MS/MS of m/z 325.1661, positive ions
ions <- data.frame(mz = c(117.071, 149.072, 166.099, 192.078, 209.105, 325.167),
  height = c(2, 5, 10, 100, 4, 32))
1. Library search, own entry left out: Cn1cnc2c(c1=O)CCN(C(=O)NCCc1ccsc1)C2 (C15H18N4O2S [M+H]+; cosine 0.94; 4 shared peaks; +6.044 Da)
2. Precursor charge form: [M+H]+
3. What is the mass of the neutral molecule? 324.1586
4. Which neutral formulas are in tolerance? C18H20N4O2 (+0.6 ppm), C10H21F5N4O2 (+1.1 ppm), C13H20F4N4O (+4.6 ppm), C10H25ClN8S (-7.2 ppm), C10H21FN6O5 (+9.5 ppm); 33 CHNOPSFCl formulas within 10 ppm
5. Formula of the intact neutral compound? C18H20N4O2
6. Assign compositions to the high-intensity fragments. 209.105 C9H13N4O2+, 192.078 C9H10N3O2+, 166.099 C8H12N3O+, 149.072 C8H9N2O+
7. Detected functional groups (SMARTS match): urea, benzene ring, pyrimidine
8. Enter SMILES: Cn1cnc2c(c1=O)CCN(C(=O)NC1Cc3ccccc3C1)C2
9. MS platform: Bruker timsTOF Pro 2
10. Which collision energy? 20 eV
11. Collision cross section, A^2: 181.6
